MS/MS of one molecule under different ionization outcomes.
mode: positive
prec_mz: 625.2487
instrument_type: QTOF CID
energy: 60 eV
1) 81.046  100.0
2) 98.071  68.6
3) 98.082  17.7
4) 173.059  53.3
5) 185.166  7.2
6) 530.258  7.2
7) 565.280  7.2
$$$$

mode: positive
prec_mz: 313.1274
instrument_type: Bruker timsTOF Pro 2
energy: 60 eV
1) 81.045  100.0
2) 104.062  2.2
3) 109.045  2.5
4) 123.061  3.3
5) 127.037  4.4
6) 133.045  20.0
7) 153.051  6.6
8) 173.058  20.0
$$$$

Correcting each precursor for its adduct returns 312.1207 from 625.2487 as [2M+H]+, 312.1201 from 313.1274 as [M+H]+.
FORMULA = C14H15F3N4O
FRAGMENTS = from the [2M+H]+ precursor, 98.071 C4H8N3+
SMILES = Cc1cc(C(F)(F)F)ccc1CNC(=O)NCc1cc[nH]n1
